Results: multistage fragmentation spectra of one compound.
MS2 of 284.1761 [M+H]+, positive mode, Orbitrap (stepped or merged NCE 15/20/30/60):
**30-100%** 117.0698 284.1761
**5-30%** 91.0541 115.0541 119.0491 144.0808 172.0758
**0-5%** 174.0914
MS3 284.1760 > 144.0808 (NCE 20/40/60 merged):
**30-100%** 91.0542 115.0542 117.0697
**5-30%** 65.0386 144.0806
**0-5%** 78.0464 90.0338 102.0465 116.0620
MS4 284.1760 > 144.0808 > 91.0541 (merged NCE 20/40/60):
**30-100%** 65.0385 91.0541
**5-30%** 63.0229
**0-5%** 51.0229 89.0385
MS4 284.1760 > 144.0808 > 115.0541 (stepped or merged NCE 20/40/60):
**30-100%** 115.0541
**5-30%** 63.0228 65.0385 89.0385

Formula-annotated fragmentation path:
C17H22N3O+ -(C7H12N2O)-> C10H10N+ -(C3H3N)-> C7H7+
C17H22N3O+ -(C7H12N2O)-> C10H10N+ -(CH3N)-> C9H7+
Formula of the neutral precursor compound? C17H21N3O
Assigned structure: Cc1ccc(-c2nc(CN3CC4CNCC4C3)co2)cc1
